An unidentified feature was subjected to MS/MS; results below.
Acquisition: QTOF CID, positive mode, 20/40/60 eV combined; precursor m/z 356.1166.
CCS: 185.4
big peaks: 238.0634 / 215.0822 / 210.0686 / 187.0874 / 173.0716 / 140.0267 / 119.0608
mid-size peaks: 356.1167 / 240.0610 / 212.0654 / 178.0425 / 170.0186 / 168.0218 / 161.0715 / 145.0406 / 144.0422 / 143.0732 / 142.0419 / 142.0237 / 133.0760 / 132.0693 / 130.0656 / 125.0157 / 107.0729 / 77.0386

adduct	[M+H]+
neutral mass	355.1088
fragments	215.0822 C12H11N2O2+; 140.0267 C7H7ClN+; 119.0608 C7H7N2+
formula	C19H18ClN3O2
groups	amide, benzene ring, aryl chloride
smiles	Cc1cc(Cl)ccc1NC(=O)CCCc1nc(-c2ccccc2)no1
name	N-(4-chloro-2-methylphenyl)-4-(3-phenyl-1,2,4-oxadiazol-5-yl)butanamide
